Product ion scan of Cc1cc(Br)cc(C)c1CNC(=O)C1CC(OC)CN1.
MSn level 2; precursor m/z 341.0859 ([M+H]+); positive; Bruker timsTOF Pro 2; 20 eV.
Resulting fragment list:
m/z: 68.050; intensity: 22; annotation: C4H6N+ | m/z: 100.076; intensity: 390; annotation: C5H10NO+ | m/z: 143.082; intensity: 32; annotation: C6H11N2O2+ | m/z: 157.098; intensity: 36; annotation: C7H13N2O2+ | m/z: 196.996; intensity: 999; annotation: C9H10Br+ | m/z: 296.068; intensity: 39 | m/z: 341.087; intensity: 269; annotation: C15H22BrN2O2+
